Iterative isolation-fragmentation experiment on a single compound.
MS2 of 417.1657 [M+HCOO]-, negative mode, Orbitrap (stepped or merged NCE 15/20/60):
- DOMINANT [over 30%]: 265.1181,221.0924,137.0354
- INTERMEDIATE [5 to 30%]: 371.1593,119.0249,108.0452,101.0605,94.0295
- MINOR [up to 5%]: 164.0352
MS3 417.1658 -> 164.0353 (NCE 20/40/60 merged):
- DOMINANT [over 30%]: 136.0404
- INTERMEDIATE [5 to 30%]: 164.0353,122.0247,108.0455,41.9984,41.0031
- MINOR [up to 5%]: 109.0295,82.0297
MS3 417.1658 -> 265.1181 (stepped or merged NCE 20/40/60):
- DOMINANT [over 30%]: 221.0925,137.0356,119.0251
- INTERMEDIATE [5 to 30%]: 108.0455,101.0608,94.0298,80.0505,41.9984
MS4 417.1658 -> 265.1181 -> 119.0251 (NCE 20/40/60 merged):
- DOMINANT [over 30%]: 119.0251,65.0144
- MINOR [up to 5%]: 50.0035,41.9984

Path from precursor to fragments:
C21H25N2O7- -(C13H19NO4)-> C8H6NO3-
C21H25N2O7- -(C8H8O3)-> C13H17N2O4-
1. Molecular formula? C20H24N2O5
2. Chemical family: Pyridines and derivatives / Pyridinecarboxylic acids and derivatives
3. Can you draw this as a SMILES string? CC(C)CC(=O)NCCn1cc(C(=O)O)c(=O)cc1C(O)c1ccccc1
